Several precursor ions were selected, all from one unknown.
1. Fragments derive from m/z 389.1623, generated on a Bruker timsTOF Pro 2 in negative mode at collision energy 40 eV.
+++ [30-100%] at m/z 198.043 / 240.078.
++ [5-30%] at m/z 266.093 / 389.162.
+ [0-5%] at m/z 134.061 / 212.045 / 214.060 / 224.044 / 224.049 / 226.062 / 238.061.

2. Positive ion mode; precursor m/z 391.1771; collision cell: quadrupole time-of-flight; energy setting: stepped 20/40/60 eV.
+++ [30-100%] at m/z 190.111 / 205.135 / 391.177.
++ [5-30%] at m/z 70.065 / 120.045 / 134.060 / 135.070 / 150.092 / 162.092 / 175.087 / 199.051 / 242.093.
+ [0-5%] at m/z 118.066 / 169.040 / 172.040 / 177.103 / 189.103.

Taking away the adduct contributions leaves 390.1696 from 389.1623 as [M-H]-; 390.1698 from 391.1771 as [M+H]+.
FORMULA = C22H22N4O3
FRAGMENTS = from the [M-H]- precursor, 266.093 C15H12N3O2-; 240.078 C13H10N3O2-; 214.060 C11H8N3O2-; 212.045 C11H6N3O2-; 198.043 C11H6N2O2-
SMILES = COc1ccccc1N1CCN(Cc2nc3c(oc4ccccc43)c(=O)[nH]2)CC1
